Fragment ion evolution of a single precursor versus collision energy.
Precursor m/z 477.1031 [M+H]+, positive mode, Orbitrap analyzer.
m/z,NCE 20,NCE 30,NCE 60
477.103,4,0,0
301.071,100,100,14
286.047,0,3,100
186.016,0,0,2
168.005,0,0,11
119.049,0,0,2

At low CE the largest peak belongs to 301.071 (C16H13O6+); by high CE, 286.047 (C15H10O6+) is largest.
FRAGMENTS: 301.071 C16H13O6+, 286.047 C15H10O6+
FORMULA: C22H20O12
CLASS: Flavonoids / Flavonoid glycosides
SMILES: OC1C(O)C(Oc2cc3oc(-c4ccccc4O)cc(=O)c3c(O)c2OC)OC(C(=O)O)C1O
